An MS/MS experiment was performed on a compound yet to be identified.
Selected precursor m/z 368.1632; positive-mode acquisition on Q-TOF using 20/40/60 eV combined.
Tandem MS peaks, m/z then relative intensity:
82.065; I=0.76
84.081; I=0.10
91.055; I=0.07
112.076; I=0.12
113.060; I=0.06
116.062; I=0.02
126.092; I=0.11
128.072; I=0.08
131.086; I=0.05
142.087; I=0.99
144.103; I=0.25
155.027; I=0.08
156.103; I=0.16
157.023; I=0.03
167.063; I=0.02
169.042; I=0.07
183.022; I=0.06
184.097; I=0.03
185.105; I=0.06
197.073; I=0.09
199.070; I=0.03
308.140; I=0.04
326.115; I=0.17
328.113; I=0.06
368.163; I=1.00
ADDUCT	[M+H]+
NEUTRAL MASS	367.1550
NEUTRAL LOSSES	C3H6 (propene) to 326.115
FORMULA	C19H26ClNO4
SMILES	COC(=O)C1CCN(C(=O)COc2cc(C(C)C)c(Cl)cc2C)CC1
NAME	methyl 1-{2-[4-chloro-2-methyl-5-(propan-2-yl)phenoxy]acetyl}piperidine-4-carboxylate
